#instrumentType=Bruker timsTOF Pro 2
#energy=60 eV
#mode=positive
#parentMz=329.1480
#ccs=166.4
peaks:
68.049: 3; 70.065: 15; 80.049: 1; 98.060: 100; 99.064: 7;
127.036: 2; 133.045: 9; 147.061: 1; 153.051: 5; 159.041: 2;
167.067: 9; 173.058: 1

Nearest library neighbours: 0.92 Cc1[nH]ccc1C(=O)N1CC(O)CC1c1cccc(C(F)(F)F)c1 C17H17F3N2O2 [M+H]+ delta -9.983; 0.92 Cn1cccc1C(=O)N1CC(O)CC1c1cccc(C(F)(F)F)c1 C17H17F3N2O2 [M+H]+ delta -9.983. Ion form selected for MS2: [M+H]+. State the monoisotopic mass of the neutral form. 328.1399. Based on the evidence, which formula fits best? C16H19F3N2O2. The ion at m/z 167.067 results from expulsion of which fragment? C6H11FN2O2. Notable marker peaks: 70.065 = pyrrolinium (proline/pyrrolidine immonium). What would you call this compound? N-(1-methyl-5-oxopyrrolidin-3-yl)-3-[4-(trifluoromethyl)phenyl]butanamide. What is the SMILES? c1(C(C)CC(=O)NC2CC(=O)N(C)C2)ccc(C(F)(F)F)cc1.
